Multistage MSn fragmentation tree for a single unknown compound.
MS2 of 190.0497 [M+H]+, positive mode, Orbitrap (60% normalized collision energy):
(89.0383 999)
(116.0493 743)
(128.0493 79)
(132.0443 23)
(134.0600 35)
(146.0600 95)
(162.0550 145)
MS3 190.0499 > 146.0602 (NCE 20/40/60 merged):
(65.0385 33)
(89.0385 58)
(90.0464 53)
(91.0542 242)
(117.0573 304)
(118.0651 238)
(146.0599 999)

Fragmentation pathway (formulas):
C10H8NO3+ -(CO2)-> C9H8NO+
FORMULA: C10H7NO3
SMILES: c1ccc2c(O)c(C(=O)O)ncc2c1
